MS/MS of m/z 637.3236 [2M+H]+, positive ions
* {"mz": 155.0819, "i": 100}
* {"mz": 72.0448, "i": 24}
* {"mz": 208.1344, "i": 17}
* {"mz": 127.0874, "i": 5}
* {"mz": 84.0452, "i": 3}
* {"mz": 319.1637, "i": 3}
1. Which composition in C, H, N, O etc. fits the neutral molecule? C17H22N2O4
2. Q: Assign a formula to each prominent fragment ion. 208.1344 C12H18NO2+; 155.0819 C7H11N2O2+; 72.0448 C3H6NO+
3. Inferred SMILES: CC1(C)Cc2cccc(OCCNC(=O)C3CCC(=O)N3)c2O1
4. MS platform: Bruker timsTOF Pro 2
5. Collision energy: 60 eV
6. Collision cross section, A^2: 235.3
